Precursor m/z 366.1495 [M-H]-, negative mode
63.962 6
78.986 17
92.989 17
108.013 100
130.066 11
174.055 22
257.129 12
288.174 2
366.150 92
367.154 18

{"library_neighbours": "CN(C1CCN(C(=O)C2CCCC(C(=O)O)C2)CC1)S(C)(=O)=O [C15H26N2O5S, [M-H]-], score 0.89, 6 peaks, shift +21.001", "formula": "C17H25N3O4S", "groups": "amide, sulfonamide, benzene ring, piperidine", "smiles": "N1(C(=O)CNC(=O)c2ccc(C)cc2)CCC(N(C)S(C)(=O)=O)CC1", "instrument": "Bruker timsTOF Pro 2", "collision_energy": "stepped 20/40/60 eV", "ccs": "185.0"}
